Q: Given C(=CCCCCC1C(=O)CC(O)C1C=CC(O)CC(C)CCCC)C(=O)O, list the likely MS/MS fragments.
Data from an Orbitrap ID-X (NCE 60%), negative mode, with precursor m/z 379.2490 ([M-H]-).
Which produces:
(106.042) 100 "C7H6O-"
(107.049) 12 "C7H7O-"
(109.065) 21 "C7H9O-"
(119.049) 13 "C8H7O-"
(121.065) 18 "C8H9O-"
(131.049) 19 "C9H7O-"
(135.081) 9 "C9H11O-"
(145.065) 16 "C10H9O-"
(159.081) 10 "C11H11O-"
(189.127) 25 "C13H17O-"
(213.127) 12 "C15H17O-"
